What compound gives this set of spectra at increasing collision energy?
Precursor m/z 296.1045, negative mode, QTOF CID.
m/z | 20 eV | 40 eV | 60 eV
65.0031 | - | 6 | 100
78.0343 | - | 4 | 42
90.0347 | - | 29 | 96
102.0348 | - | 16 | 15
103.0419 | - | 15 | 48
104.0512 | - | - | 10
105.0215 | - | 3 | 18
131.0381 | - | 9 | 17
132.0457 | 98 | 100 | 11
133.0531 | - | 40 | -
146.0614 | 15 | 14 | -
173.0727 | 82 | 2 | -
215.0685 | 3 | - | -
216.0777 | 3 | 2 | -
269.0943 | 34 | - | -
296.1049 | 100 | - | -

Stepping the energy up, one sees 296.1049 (C16H14N3O3-) lose its lead to 65.0031 (C4HO-).
1. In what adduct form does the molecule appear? [M-H]-
2. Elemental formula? C16H15N3O3
3. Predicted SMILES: Cc1noc2nc(C3CC3)cc(C(=O)NCc3ccco3)c12
